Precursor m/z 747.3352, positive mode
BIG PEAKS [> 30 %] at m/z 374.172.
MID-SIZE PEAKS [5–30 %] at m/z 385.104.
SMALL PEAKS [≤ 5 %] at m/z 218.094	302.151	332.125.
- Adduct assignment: [2M+H]+
- Enter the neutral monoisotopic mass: 373.1638
- So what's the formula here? C19H23N3O5
- Fragment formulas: 374.172 C19H24N3O5+, 332.125 C16H18N3O5+
- Which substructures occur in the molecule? carbamate; benzene ring
- Can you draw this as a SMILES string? CC(C)OC1(c2nc(-c3ccc(N4CCCOC4=O)cc3)no2)CCOC1
- Which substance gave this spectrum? 3-(4-{5-[3-(propan-2-yloxy)oxolan-3-yl]-1,2,4-oxadiazol-3-yl}phenyl)-1,3-oxazinan-2-one
- Instrument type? Bruker timsTOF Pro 2
- Energy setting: 40 eV
- CCS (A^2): 280.5
